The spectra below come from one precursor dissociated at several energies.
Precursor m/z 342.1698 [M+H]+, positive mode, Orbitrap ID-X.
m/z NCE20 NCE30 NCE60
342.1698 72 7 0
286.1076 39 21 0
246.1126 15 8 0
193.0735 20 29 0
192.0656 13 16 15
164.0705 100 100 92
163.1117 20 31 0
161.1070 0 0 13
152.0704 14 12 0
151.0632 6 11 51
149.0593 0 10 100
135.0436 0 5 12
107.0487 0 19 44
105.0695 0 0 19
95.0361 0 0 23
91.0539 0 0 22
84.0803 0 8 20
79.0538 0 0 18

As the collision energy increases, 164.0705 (C9H10NO2+) gives way to 149.0593 (C9H9O2+) as the dominant ion.
Assign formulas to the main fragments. 246.1126 C14H16NO3+, 193.0735 C10H11NO3+, 192.0656 C10H10NO3+, 164.0705 C9H10NO2+, 152.0704 C8H10NO2+, 149.0593 C9H9O2+, 135.0436 C8H7O2+, 107.0487 C7H7O+. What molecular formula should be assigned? C20H23NO4. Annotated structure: CCC(C(=O)NCCC(O)c1ccc2c(c1)OCO2)c1ccccc1.
